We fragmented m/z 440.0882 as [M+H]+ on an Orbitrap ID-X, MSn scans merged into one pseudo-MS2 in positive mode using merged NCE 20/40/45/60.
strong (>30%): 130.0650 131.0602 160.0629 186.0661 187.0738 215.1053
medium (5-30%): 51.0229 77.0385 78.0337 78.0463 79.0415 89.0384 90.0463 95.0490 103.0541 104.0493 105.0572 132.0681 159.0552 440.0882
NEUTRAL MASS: 439.0814
FORMULA: C19H16F3N3O4S
DIAGNOSTIC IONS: 77.0385 = phenyl
GROUPS: aniline nitrogen, sulfonamide, benzene ring, trifluoromethyl
SMILES: CCOc1ccc(-c2cccc(NS(=O)(=O)c3ccc(OC(F)(F)F)cc3)c2)nn1
